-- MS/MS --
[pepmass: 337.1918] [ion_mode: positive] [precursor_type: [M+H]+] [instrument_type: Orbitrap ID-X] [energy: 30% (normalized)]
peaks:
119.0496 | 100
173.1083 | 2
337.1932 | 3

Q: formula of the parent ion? C21H25N2O2+. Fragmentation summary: 119.0496 C8H7O+. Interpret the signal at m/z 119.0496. C8H7O+. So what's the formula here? C21H24N2O2. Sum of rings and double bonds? 11. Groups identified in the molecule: amide, benzene ring. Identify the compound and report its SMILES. Cc1cccc(C(=O)N2CCCN(C(=O)c3cccc(C)c3)CC2)c1. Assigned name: 1,4-Bis(3-methylbenzoyl)-1,4-diazepane.
